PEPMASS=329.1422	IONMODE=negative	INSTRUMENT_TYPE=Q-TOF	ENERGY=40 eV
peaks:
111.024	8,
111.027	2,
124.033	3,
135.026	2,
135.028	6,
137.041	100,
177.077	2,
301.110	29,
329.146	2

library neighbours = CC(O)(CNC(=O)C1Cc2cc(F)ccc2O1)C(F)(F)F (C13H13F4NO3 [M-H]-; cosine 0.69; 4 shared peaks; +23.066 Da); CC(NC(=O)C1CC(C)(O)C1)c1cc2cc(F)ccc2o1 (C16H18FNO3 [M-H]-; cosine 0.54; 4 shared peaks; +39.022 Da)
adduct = [M-H]-
neutral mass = 330.1492
candidate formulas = C17H19FN4O2 (+0.8 ppm), C10H27N4O4PS (+1.3 ppm), C17H27FOS2 (+2.2 ppm), C13H27FO6S (-5.3 ppm); 49 CHNOPSFCl formulas within 10 ppm
formula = C17H19FN4O2
fragments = 301.110 C15H14FN4O2-, 137.041 C8H6FO-
smiles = Cn1c(CNC(=O)C2Cc3cccc(F)c3O2)nnc1C1CCC1
